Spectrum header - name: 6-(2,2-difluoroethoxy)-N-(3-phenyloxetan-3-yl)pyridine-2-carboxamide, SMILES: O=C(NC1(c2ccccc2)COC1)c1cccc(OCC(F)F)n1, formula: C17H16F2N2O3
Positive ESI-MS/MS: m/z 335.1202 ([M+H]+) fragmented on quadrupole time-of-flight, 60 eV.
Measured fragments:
S 30-100%: 158.0421 [C7H6F2NO+] / 115.0550 / 105.0704 [C8H9+] / 103.0550 / 94.0290 [C5H4NO+] / 93.0215 / 79.0551 / 77.0396. M 5-30%: 130.0657 / 117.0581 / 103.0309 / 91.0546 [C7H7+].
